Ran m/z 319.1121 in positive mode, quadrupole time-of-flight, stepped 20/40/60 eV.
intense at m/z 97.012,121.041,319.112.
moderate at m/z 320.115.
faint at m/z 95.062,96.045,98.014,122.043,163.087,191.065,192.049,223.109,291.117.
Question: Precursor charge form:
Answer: [M+H]+
Question: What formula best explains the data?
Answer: C16H18N2O3S
Question: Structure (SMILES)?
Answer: CC1OCCOC1C(=O)N(Cc1ccsc1)c1cccnc1
